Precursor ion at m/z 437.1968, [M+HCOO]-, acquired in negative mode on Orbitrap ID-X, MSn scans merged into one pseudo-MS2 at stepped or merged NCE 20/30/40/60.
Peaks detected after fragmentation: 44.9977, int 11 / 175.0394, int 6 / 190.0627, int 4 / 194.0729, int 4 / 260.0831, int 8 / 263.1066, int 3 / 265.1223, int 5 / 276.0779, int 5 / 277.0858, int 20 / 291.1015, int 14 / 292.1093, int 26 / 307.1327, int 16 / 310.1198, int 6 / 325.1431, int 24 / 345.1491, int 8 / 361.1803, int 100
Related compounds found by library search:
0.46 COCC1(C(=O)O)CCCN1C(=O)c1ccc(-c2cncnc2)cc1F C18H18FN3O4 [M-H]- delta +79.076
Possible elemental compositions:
C17H29F5O4 (0.0 ppm), C12H31Cl2FN8O (+1.0 ppm), C11H31ClFN8O2P (+1.5 ppm), C22H29FO5 (-3.3 ppm), C26H24N4 (-3.8 ppm); 39 CHNOPSFCl formulas within 5 ppm
Elemental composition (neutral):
C22H29FO5
Sum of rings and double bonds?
8
Chemical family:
Hydroxysteroids
Functional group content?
ketone; alcohol; steroid-type tetracycle
Write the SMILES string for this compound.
CC12C=CC(=O)C=C1CCC1C3CC(C)C(O)(C(=O)CO)C3(C)CC(O)C12F
